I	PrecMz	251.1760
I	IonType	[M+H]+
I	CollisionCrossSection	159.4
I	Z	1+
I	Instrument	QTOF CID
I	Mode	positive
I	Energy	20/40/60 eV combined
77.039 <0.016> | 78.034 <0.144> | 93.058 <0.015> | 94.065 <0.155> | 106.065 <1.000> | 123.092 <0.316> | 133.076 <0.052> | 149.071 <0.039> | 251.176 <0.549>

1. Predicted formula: C14H22N2O2
2. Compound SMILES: CCC(C)(C)C(O)C(=O)NCCc1ccccn1
